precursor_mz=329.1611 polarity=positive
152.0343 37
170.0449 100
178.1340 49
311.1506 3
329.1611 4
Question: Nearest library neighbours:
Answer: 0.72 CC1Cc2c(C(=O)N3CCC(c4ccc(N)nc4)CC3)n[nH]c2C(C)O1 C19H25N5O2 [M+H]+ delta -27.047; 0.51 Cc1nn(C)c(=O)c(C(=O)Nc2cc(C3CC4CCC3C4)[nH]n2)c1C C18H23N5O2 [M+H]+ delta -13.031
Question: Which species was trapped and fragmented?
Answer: [M+H]+
Question: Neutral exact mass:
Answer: 328.1535
Question: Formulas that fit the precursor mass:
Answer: C17H20N4O3 (+0.9 ppm), C14H29FO3S2 (-1.2 ppm), C12H23F3N4OS (-2.0 ppm), C12H29ClN4S2 (+4.9 ppm); 23 CHNOPSFCl formulas within 5 ppm
Question: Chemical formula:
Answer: C17H20N4O3
Question: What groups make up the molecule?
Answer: amide; methoxy; pyridine; pyrazole
Question: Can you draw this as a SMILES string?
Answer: C12CCC(C1)C(c1cc(NC(=O)c3c(OC)cc[nH]c3=O)n[nH]1)C2
Question: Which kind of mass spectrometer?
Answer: Orbitrap ID-X
Question: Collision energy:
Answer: NCE 30%
